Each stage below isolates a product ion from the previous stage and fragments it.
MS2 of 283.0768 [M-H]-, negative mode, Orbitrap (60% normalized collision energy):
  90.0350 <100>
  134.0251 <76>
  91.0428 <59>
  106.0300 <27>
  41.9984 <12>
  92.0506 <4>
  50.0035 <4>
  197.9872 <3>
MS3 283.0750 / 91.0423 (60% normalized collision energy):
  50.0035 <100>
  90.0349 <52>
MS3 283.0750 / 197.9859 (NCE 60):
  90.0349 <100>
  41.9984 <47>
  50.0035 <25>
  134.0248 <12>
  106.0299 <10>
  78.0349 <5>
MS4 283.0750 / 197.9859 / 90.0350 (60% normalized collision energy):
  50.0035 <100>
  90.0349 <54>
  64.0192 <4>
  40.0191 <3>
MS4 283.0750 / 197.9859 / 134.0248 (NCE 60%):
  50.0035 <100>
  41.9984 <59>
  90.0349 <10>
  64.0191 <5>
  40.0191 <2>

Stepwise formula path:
C12H15N2O4S-, minus C6H10NO4S gives C6H5N-
C12H15N2O4S-, minus C5H11N gives C7H4NO4S-, minus CO4S gives C6H4N-
C12H15N2O4S-, minus C5H11N gives C7H4NO4S-, minus O2S gives C7H4NO2-
{"formula": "C12H16N2O4S", "smiles": "O=C(O)c1ccccc1NS(=O)(=O)N1CCCCC1"}
